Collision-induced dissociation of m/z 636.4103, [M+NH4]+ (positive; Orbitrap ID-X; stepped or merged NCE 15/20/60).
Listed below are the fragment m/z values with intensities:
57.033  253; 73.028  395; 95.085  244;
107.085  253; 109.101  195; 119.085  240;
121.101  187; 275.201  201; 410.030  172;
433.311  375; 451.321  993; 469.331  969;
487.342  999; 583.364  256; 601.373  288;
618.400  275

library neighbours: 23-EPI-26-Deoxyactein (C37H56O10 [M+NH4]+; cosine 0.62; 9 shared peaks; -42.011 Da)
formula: C35H54O9
smiles: C12C(C)CC3OC1(OC3C(C)(C)O)C(O)C1(C)C3=CCC4C(C)(C)C(OC5OCC(O)C(O)C5O)CCC45CC35CCC21C
